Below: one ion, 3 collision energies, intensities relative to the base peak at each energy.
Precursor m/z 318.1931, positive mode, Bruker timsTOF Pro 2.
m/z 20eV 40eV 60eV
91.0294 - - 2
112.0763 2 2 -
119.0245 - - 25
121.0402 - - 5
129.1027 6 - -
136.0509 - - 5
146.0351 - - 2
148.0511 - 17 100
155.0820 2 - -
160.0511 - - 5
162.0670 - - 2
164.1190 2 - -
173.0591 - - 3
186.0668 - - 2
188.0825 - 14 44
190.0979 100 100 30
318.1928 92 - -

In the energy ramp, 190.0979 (C10H12N3O+) starts as the base peak and 148.0511 (C7H6N3O+) ends as it.
Q: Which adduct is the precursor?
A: [M+H]+
Q: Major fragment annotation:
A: 190.0979 C10H12N3O+; 188.0825 C10H10N3O+; 148.0511 C7H6N3O+; 119.0245 C6H3N2O+
Q: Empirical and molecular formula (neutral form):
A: C16H23N5O2
Q: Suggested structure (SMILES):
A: O=C(N)C1CCN(C(=O)Nc2ccc(N3CCCC3)nc2)CC1
